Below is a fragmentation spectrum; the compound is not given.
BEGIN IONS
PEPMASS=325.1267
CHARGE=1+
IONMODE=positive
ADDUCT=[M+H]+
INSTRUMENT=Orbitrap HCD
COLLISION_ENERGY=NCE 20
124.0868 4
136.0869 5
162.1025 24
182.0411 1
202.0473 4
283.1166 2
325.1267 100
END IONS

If [M+H]+ is correct, the neutral compound is 325.1267 - 1.0073 = 324.1194 Da.
Mass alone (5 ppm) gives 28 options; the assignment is C15H15F3N4O, error -1.1 ppm, RDBE 9.
So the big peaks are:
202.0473 C9H7F3NO+, loss of C6H9N3
162.1025 C9H12N3+, loss of C6H4F3NO
136.0869 C7H10N3+, loss of C8H6F3NO
124.0868 C6H10N3+, loss of C9H6F3NO
Here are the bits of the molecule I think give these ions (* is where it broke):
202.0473 *CC(C*)Oc1ccnc(C(F)(F)F)c1
162.1025 *C1CN(c2ncc(CC)cn2)C1
124.0868 *N(*)c1ncc(CC)cn1
Answer: 5-ethyl-2-(3-{[2-(trifluoromethyl)pyridin-4-yl]oxy}azetidin-1-yl)pyrimidine; C15H15F3N4O; CCc1cnc(N2CC(Oc3ccnc(C(F)(F)F)c3)C2)nc1
